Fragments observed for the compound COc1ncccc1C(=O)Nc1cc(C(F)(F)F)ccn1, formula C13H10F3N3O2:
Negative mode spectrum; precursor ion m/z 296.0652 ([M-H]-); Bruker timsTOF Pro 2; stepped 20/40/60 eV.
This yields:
# major (> 30 %)
264.0383 [C12H5F3N3O-]
# moderate (5–30 %)
112.0006; 197.0292; 198.0689
